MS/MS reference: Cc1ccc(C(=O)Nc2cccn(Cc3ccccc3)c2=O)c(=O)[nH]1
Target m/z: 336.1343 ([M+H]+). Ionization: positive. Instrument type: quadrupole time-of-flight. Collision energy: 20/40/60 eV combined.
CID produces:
abundant, >30%: 91.055 [C7H7+]; 136.040 [C7H6NO2+]; 201.103 [C12H13N2O+]; 336.135 [C19H18N3O3+] | less abundant, 5-30%: 80.050 [C5H6N+]; 108.045 [C6H6NO+]; 318.125 [C19H16N3O2+]
